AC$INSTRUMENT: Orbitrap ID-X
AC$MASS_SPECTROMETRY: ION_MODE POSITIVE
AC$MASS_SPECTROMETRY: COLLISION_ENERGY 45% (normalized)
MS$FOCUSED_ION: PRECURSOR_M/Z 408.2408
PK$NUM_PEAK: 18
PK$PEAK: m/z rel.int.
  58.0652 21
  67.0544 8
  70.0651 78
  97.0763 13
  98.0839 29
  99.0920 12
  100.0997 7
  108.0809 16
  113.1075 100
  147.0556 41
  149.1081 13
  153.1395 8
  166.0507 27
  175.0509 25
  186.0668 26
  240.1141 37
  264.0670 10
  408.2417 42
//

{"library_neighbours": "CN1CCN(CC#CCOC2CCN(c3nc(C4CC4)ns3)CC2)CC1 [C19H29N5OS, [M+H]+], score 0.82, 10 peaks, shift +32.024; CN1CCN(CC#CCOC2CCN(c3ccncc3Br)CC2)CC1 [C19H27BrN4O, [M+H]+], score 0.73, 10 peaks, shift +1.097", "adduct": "[M+H]+", "neutral_mass": "407.2321", "candidate_formulas": "C20H38FNO2S2 (+1.8 ppm), C17H31F2N5O4 (-2.2 ppm), C16H34F4N3O2P (+2.6 ppm), C18H35FN3O4P (-3.4 ppm), C23H29N5O2 (+3.4 ppm); 25 CHNOPSFCl formulas within 5 ppm", "formula": "C23H29N5O2", "groups": "amide, tertiary amine, benzene ring, piperidine, piperazine, alkyne", "smiles": "CN1CCN(CC#CCOC2CCN(C(=O)c3cnc4ccccc4n3)CC2)CC1"}
